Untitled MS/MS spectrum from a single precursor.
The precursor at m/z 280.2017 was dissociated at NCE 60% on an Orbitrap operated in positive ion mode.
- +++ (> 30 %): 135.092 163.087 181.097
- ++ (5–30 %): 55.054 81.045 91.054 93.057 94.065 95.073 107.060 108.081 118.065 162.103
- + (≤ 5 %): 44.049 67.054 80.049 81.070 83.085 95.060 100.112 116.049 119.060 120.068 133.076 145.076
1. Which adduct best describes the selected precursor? [M+H]+
2. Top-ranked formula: C15H25N3O2
3. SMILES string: CCC(C)C(CO)NC(=O)c1n[nH]c2c1CCCCC2
